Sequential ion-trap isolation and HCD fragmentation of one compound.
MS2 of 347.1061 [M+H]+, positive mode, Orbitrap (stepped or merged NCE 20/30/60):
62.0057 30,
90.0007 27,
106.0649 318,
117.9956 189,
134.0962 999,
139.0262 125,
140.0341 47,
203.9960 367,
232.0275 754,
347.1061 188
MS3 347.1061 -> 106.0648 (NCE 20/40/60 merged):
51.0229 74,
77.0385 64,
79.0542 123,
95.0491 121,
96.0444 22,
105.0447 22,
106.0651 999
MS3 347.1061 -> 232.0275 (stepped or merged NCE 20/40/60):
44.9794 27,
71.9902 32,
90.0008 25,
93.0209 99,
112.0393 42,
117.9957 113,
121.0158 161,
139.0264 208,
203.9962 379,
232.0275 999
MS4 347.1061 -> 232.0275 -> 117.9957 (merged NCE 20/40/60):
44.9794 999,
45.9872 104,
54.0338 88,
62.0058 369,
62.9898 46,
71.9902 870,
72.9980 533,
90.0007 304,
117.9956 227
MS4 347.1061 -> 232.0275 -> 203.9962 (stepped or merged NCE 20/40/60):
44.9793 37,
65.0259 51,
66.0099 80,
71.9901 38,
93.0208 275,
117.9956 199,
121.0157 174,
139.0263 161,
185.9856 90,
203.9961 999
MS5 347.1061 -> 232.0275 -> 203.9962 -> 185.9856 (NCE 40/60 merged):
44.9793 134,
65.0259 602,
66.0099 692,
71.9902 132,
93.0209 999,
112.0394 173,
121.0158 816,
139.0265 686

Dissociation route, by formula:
C17H19N2O4S+ -(C10H11NO4S)-> C7H8N+
- Deduce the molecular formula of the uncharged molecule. C17H18N2O4S
- Identify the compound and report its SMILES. CCS(=O)(=O)c1c[nH]c(=O)c(C(=O)N2CCCc3ccccc32)c1
